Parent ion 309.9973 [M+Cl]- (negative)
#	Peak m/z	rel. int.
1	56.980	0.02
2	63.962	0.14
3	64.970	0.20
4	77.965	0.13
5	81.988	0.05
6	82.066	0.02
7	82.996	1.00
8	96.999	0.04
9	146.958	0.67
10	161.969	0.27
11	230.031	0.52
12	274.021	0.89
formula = C10H13NO4S2
smiles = O=C(O)C1CCN(S(=O)(=O)c2cccs2)CC1
instrument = Orbitrap ID-X, MSn scans merged into one pseudo-MS2
collision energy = merged NCE 15/20/40/60
